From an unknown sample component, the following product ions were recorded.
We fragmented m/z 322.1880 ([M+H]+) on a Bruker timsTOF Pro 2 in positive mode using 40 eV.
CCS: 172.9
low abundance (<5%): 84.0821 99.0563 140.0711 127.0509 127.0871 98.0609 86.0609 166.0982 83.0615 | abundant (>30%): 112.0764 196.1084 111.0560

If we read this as [M+H]+, the neutral should be 322.1880 - 1.0073 = 321.1807 Da.
Note: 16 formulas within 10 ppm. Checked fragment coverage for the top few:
C15H23N5O3 +2.0 ppm, 100%
C10H24ClN9O +4.6 ppm, 99%
C9H24N9O2P +5.2 ppm, 100%
Tied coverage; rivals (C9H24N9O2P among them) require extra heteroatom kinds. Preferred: C15H23N5O3, +2.0 ppm, RDBE 7.
Fragment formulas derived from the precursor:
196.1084 C9H14N3O2+, loss of C6H10N2O
140.0711 C7H10NO2+, loss of C8H14N4O
112.0764 C6H10NO+, loss of C9H14N4O2
111.0560 C5H7N2O+, loss of C10H17N3O2
99.0563 C4H7N2O+, loss of C11H17N3O2
84.0821 C5H10N+, loss of C10H14N4O3
Suggested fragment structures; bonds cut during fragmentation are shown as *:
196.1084 *CN1CC(C)OC(c2nnc(C)o2)C1
112.0764 *CN1CC(*)OC(C)C1
99.0563 *C(*)c1nnc(C)o1
Correct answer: Cc1nnc(C2CN(Cc3nc(C(C)(C)C)no3)CC(C)O2)o1 with formula C15H23N5O3
Exact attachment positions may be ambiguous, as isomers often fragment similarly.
